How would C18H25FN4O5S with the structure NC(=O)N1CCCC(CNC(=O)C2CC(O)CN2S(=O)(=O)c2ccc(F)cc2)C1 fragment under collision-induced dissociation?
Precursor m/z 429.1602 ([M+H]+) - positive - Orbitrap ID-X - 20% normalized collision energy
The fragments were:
[429.160,21]
[412.134,100]
[386.155,7]
[244.044,46]
[236.140,22]
[141.102,44]
